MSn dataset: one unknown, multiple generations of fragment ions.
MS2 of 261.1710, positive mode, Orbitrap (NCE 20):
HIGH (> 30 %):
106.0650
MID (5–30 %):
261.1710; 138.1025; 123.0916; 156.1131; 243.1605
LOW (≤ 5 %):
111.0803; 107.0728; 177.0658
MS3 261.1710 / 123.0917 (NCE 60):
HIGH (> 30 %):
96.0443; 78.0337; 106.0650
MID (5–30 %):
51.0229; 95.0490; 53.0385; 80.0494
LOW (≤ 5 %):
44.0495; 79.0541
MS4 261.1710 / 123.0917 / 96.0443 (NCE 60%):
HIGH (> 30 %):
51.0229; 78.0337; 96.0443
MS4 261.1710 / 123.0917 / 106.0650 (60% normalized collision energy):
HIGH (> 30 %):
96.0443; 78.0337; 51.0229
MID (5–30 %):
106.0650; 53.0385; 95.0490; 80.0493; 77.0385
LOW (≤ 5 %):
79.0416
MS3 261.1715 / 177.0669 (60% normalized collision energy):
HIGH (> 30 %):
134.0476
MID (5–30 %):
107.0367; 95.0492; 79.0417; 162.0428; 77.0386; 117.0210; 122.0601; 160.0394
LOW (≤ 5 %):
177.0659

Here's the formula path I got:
C14H21N4O+, minus C7H10N2O gives C7H11N2+, minus H3N gives C7H8N+
ADDUCT	[M+H]+
FORMULA	C14H20N4O
SMILES	CC(C)C(O)Cc1cn(C(C)c2ccccn2)nn1
